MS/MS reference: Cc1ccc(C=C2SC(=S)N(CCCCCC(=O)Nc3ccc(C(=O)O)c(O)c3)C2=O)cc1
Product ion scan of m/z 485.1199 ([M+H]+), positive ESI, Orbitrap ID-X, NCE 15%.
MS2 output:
DOMINANT, 30-100% at m/z 332.0776 [C17H18NO2S2+]	136.0394 [C7H6NO2+].
INTERMEDIATE, 5-30% at m/z 175.0505	407.1721.
MINOR, 0-5% at m/z 304.0833 [C16H18NOS2+].
